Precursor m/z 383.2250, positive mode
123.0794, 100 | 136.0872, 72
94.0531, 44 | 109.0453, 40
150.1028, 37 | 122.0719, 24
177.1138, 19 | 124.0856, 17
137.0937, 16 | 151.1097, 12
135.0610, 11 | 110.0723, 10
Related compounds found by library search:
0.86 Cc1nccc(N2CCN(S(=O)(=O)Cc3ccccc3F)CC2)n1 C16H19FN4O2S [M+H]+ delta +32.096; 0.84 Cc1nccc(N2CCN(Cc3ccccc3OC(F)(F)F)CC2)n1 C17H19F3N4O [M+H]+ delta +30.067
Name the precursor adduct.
[M+H]+
Monoisotopic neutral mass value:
382.2169
Based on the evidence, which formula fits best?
C22H27FN4O
What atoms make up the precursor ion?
C22H28FN4O+
Key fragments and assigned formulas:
177.1138 C9H13N4+, 150.1028 C8H12N3+, 136.0872 C7H10N3+, 135.0610 C9H8F+, 123.0794 C8H11O+, 109.0453 C7H6F+, 94.0531 C5H6N2+
Annotation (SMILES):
Cc1nccc(N2CCN(C(=O)C3(c4cccc(F)c4)CCCCC3)CC2)n1
Compound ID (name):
4-{4-[1-(3-fluorophenyl)cyclohexanecarbonyl]piperazin-1-yl}-2-methylpyrimidine
MS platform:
Bruker timsTOF Pro 2
Collision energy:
60 eV
CCS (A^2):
187.8
